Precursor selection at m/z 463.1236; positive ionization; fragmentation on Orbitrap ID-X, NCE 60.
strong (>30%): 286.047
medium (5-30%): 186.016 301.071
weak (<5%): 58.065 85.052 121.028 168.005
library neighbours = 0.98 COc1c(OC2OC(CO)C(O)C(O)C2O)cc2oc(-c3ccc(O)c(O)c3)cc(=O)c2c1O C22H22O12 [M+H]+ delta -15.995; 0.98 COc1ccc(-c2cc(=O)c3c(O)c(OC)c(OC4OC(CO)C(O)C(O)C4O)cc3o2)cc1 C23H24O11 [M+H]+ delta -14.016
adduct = [M+H]+
neutral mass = 462.1162
formula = C22H22O11
precursor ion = C22H23O11+
np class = Shikimates and Phenylpropanoids > Flavonoids
groups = phenol, alcohol, methoxy, glycoside, benzene ring
smiles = COc1c(OC2OC(CO)C(O)C(O)C2O)cc2oc(-c3ccc(O)cc3)cc(=O)c2c1O
name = Homoplantaginin
reported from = Salvia rosmarinus, Scutellaria albida, among others
